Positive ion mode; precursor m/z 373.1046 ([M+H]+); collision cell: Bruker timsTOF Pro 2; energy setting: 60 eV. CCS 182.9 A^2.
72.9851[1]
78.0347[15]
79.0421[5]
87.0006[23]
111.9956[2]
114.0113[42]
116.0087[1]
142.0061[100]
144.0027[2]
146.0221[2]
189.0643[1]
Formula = C16H16ClF3N4O
Smiles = Cn1cc(Cl)cc1C(=O)N1CCN(c2ccc(C(F)(F)F)cn2)CC1
